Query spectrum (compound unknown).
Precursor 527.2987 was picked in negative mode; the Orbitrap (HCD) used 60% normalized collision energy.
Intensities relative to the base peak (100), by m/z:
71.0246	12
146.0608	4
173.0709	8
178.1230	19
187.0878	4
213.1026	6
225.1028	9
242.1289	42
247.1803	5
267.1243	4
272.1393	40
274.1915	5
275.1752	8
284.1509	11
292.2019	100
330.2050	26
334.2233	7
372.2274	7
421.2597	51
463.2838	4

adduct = [M+HCOO]-
formula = C26H38N6O3
smiles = C1C2CC3CC1CC(C(=O)NC(CCCN=C(N)N)C(=O)NC(Cc1ccccc1)C(N)=O)(C2)C3
